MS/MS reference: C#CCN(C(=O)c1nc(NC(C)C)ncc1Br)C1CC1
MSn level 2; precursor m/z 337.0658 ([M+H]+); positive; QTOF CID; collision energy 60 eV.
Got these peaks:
210.9744 0.12; 199.9821 0.06 [C6H7BrN3+]; 186.9736 0.05; 172.9589 0.05; 171.9512 0.85 [C4H3BrN3+]; 158.9573 0.06 [C4H4BrN2+]; 145.9481 0.06; 144.9404 1.00; 133.0649 0.48; 132.0566 0.16 [C7H6N3+]; 131.9454 0.12; 129.9281 0.06; 121.0625 0.06; 116.0383 0.09 [C7H4N2+]; 106.0532 0.23; 105.0451 0.27; 95.0482 0.05; 79.0428 0.05 [C5H5N+]
CCS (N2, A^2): 172.2
